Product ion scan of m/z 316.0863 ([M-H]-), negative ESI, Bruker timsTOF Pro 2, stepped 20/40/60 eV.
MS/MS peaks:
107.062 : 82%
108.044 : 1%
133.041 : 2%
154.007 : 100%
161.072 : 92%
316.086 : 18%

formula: C16H16ClN3O2
smiles: Cc1ccc(NC(=O)CCNC(=O)c2ccc(Cl)cc2)nc1
name: 3-[(4-chlorophenyl)formamido]-N-(5-methylpyridin-2-yl)propanamide
